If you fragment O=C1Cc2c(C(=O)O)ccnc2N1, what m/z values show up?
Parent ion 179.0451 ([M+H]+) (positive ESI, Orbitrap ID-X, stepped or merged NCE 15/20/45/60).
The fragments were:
m/z,rel_int (%),assignment
51.0228,2,
68.0492,2,
78.0336,12,C5H4N+
80.0492,4,C5H6N+
95.0602,7,C5H7N2+
96.0442,12,C5H6NO+
105.0445,27,C6H5N2+
106.0286,2,C6H4NO+
123.0551,17,C6H7N2O+
124.0392,5,C6H6NO2+
133.0396,3,C7H5N2O+
151.0501,17,C7H7N2O2+
179.0451,100,C8H7N2O3+
